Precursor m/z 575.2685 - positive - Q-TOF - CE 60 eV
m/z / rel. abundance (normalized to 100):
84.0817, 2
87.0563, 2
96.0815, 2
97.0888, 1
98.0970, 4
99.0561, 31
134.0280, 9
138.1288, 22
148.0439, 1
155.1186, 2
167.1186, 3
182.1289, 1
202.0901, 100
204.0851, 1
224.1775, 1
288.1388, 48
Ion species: [2M+H]+. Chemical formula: C12H21N3O3S. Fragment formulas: 202.0901 C9H16NO2S+, 138.1288 C9H16N+, 99.0561 C4H7N2O+. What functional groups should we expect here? sulfonamide, urea, piperidine. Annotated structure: O=C1NCCN1CC1CCN(S(=O)(=O)C2CC2)CC1.
